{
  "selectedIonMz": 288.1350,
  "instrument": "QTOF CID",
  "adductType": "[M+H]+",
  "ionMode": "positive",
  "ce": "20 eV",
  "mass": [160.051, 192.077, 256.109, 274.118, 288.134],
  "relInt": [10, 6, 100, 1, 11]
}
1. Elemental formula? C15H17N3O3
2. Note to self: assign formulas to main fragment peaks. 256.109 C14H14N3O2+; 192.077 C9H10N3O2+; 160.051 C8H6N3O+
3. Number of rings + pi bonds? 9
4. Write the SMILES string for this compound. COC(=O)c1cccc2[nH]c(NC(=O)C3CC(C)C3)nc12
5. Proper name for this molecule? methyl 2-(3-methylcyclobutaneamido)-1H-1,3-benzodiazole-4-carboxylate
